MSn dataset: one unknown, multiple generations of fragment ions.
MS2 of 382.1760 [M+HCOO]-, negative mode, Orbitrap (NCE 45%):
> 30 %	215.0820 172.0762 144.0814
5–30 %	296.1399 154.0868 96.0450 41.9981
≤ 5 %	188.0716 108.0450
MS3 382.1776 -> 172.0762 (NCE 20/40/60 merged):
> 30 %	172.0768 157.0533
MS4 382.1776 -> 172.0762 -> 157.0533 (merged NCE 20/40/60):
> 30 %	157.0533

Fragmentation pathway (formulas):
C21H24N3O4- -(C10H14N2O3)-> C11H10NO- -(CH3)-> C10H7NO-
formula: C20H23N3O2
smiles: CN(CCCc1cc(-c2ccccc2)no1)C(=O)C1(C#N)CCCC1
